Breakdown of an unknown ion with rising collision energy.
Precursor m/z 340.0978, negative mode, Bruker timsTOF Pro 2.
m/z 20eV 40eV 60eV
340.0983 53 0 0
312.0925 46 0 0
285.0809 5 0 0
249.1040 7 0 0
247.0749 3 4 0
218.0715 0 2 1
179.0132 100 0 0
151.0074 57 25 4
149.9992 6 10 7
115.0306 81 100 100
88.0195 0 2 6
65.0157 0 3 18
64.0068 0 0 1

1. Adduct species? [M-H]-
2. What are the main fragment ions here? 179.0132 C7H4ClN4-
3. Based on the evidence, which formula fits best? C17H16ClN5O
4. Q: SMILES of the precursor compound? c1ccc(CCC)c(NC(=O)c2ccc(-n3cnnn3)cc2Cl)c1
